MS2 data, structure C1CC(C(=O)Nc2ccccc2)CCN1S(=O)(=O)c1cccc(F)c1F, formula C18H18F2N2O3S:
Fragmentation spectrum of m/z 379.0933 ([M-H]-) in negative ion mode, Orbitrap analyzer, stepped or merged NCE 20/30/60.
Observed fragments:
strong (>30%): 77.9650 191.9932 379.0934
medium (5-30%): 57.9752 113.0204 128.0312 171.9868 176.9826
